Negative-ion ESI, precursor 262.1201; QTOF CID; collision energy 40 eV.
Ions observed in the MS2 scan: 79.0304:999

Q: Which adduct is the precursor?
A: [M-H]-
Q: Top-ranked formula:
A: C13H17N3O3
Q: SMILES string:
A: O=C(O)CCC1CCCCN1C(=O)c1ccnnc1
